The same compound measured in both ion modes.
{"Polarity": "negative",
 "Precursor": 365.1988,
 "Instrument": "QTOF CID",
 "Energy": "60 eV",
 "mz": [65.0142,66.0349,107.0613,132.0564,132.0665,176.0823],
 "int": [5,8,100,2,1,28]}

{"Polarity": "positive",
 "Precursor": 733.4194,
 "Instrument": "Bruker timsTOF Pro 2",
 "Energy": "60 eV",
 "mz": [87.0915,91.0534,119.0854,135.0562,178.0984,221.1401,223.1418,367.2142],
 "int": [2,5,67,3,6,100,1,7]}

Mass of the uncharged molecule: 366.2061 from 365.1988 as [M-H]-; 366.2061 from 733.4194 as [2M+H]+.
Question: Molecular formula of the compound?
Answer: C21H26N4O2
Question: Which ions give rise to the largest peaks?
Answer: from the [M-H]- precursor, 176.0823 C9H10N3O-, 107.0613 C6H7N2-, 66.0349 C4H4N-, 65.0142 C3HN2-
Question: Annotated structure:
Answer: CC(C)(C(=O)N1CCN(C(=O)c2cc(C3CC3)[nH]n2)CC1)c1ccccc1
